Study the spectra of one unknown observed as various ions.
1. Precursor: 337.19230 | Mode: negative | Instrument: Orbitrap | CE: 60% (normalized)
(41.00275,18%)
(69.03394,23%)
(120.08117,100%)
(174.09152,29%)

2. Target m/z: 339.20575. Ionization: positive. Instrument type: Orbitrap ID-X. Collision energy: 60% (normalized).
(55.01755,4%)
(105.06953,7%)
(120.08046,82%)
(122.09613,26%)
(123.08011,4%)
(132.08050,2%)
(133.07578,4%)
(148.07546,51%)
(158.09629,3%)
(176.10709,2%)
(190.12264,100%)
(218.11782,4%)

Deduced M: 338.1996 from 337.19230 as [M-H]-; 338.1985 from 339.20575 as [M+H]+.
Formula	C21H26N2O2
Fragments	from the [M+H]+ precursor, 190.12264 C12H16NO+, 148.07546 C9H10NO+, 122.09613 C8H12N+, 120.08046 C8H10N+, 105.06953 C8H9+
Smiles	Cc1ccc(NC(=O)CCCC(=O)Nc2ccc(C)c(C)c2)cc1C
